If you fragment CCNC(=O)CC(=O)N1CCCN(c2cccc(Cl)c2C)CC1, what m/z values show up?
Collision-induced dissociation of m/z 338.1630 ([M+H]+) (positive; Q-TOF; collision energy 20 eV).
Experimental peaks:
**S [> 30 %]** 225.116; 338.164
**M [5–30 %]** 293.106; 223.100
Collision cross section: 176.6
